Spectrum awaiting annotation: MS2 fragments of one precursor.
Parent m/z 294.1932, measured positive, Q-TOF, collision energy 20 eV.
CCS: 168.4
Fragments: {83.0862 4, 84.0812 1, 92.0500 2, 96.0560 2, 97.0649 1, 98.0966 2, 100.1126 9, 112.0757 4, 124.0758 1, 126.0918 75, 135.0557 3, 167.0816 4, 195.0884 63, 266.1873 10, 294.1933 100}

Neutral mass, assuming [M+H]+: 294.1932 - 1.0073 = 293.1859 Da.
Neutral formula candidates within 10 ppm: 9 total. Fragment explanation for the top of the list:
C14H23N5O2 +2.6 ppm, 100%
C12H28N3O3P -3.1 ppm, 94%
C9H24ClN9 +5.5 ppm, 97%
Formula C14H23N5O2 matches the most product ion signal (+2.6 ppm, 6 rings plus double bonds).
Fragment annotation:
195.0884 C8H11N4O2+, loss of C6H13N
167.0816 C8H11N2O2+, loss of C6H13N3
126.0918 C7H12NO+, loss of C7H12N4O
112.0757 C6H10NO+, loss of C8H14N4O
100.1126 C6H14N+, loss of C8H10N4O2
83.0862 C6H11+, loss of C8H13N5O2
Cleaved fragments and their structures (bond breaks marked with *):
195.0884 *C(=O)N1CC(OC)C(c2c[nH]nn2)C1
126.0918 *C(=O)N1CCC(C)CC1
112.0757 *C(=O)N1CCC(*)CC1
100.1126 *N1CCC(C)CC1
We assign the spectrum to rac-1-[(3R,4R)-3-methoxy-4-(1H-1,2,3-triazol-4-yl)pyrrolidine-1-carbonyl]-4-methylpiperidine, formula C14H23N5O2, SMILES COC1CN(C(=O)N2CCC(C)CC2)CC1c1c[nH]nn1.
Alternative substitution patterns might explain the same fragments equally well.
